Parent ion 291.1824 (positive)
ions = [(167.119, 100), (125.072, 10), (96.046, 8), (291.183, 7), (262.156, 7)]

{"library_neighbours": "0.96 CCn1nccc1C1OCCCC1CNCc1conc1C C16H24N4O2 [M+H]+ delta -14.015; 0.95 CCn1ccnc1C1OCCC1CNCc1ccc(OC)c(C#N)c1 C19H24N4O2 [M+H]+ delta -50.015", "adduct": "[M+H]+", "candidate_formulas": "C12H23FN4O3 (-1.0 ppm), C13H27N2O3P (-2.8 ppm), C15H22N4O2 (+2.9 ppm), C14H27ClN2O2 (-3.4 ppm), C10H22F4N4O (+7.4 ppm); 12 CHNOPSFCl formulas within 10 ppm", "formula": "C15H22N4O2", "fragments": "262.156 C14H20N3O2+; 167.119 C9H15N2O+; 125.072 C6H9N2O+; 96.046 C5H6NO+", "rdbe": "7", "smiles": "Cc1nocc1CNCC1CCCOC1c1ccnn1C", "instrument": "Bruker timsTOF Pro 2", "collision_energy": "20 eV", "ccs": "168.2"}
